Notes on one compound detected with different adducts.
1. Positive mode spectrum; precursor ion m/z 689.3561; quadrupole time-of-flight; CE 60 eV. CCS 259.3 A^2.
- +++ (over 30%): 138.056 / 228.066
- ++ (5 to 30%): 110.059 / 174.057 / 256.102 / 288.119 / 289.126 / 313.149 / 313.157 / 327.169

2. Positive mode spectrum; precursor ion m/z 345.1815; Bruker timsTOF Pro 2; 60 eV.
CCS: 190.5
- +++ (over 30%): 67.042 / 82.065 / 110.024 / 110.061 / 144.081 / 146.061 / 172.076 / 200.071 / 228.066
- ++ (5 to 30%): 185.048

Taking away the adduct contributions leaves 344.1744 from 689.3561 as [2M+H]+, 344.1742 from 345.1815 as [M+H]+.
Formula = C19H24N2O4
Fragments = from the [2M+H]+ precursor, 327.169 C19H23N2O3+, 228.066 C13H10NO3+, 174.057 C10H8NO2+, 138.056 C7H8NO2+, 110.059 C6H8NO+
Smiles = COC(=O)c1cc(NC(=O)C2(C(=O)NC3CC3)CCC2)cc(C)c1C
Name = methyl 5-[1-(cyclopropylcarbamoyl)cyclobutaneamido]-2,3-dimethylbenzoate
